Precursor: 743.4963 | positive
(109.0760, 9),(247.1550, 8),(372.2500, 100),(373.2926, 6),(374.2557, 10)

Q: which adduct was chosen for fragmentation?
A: [2M+H]+
Q: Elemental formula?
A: C19H29N7O
Q: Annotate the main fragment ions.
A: 372.2500 C19H30N7O+, 247.1550 C13H19N4O+, 109.0760 C6H9N2+
Q: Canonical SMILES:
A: Cc1cn(C)nc1CNC1CCN(c2nc(C(=O)N(C)C)nc(C)c2C)C1
Q: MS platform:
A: Bruker timsTOF Pro 2
Q: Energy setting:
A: 60 eV
Q: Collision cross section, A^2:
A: 277.2
